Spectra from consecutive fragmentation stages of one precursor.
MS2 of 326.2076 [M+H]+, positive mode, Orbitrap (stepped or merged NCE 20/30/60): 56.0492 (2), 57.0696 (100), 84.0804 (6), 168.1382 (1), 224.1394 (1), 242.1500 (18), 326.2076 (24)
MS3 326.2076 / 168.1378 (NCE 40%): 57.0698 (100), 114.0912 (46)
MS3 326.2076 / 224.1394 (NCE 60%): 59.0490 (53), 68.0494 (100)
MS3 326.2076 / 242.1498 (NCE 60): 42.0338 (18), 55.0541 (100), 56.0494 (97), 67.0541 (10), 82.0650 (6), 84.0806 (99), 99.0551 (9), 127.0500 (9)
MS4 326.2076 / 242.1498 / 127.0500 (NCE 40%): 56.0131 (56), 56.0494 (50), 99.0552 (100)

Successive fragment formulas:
C16H28N3O4+, minus C6H10N2O3 gives C10H18NO+
C16H28N3O4+, minus C5H10O2 gives C11H18N3O2+
C16H28N3O4+, minus C5H8O gives C11H20N3O3+, minus C6H13NO gives C5H7N2O2+
So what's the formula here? C16H27N3O4
Candidate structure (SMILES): COCCN1C(=O)CN(C2CCN(C(=O)C(C)(C)C)CC2)C1=O
Substance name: 1-[1-(2,2-dimethylpropanoyl)piperidin-4-yl]-3-(2-methoxyethyl)imidazolidine-2,4-dione
